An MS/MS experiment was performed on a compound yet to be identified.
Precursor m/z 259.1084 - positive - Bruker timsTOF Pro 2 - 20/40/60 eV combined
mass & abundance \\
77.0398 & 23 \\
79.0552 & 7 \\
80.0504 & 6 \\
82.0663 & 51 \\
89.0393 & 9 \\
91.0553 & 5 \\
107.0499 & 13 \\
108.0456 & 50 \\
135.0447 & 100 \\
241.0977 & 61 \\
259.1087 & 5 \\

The [M+H]+ assignment implies a neutral mass of 259.1084 - 1.0073 = 258.1011 Da.
Tolerance 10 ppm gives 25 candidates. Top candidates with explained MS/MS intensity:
C7H14N8OS 0.0 ppm, 100%
C11H15FN2O4 -1.8 ppm, 100%
C14H14N2O3 +2.6 ppm, 100%
Equal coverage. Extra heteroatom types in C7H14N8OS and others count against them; C14H14N2O3 stands (+2.6 ppm, RDBE 9).
The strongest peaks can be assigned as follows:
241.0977 C14H13N2O2+, loss of water (H2O)
135.0447 C8H7O2+, loss of C6H8N2O
108.0456 C6H6NO+, loss of C8H9NO2
82.0663 C5H8N+, loss of C9H7NO3
77.0398 C6H5+, loss of C8H10N2O3; phenyl
On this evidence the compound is 3-{[(1-methyl-1H-pyrrol-2-yl)formamido]methyl}benzoic acid (C14H14N2O3), SMILES Cn1cccc1C(=O)NCc1cccc(C(=O)O)c1.
